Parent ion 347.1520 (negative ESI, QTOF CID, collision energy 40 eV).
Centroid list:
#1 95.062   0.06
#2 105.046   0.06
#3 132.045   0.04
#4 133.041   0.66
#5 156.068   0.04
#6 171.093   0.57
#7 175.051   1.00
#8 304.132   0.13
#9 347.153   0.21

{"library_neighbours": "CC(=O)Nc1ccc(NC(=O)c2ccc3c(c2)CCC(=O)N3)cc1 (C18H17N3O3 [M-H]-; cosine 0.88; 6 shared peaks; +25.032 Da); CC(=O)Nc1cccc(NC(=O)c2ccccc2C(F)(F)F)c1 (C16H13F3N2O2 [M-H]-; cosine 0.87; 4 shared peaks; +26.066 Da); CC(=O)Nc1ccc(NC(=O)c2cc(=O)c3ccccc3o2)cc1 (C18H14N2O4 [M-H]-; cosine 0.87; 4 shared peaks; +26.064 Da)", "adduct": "[M-H]-", "neutral_mass": "348.1586", "formula": "C20H20N4O2", "fragments": "175.051 C9H7N2O2-; 171.093 C11H11N2-; 133.041 C7H5N2O-; 105.046 C6H5N2-; 95.062 C5H7N2-", "smiles": "c1c(C)nn(-c2ccc(C(=O)Nc3ccc(NC(C)=O)cc3)cc2)c1C"}
